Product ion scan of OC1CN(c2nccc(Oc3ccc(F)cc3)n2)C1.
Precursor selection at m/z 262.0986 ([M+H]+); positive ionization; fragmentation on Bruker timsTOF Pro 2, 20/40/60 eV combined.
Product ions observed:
m/z:
262.0994 218.0732 189.0468 95.0293 149.0517 121.0326 75.0230
Intensity:
1.00 0.41 0.35 0.20 0.17 0.12 0.07
ann:
[C13H13FN3O2+] [C11H9FN3O+] [C10H6FN2O+] [C6H4F+] - - [C6H3+]
Collision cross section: 158.6
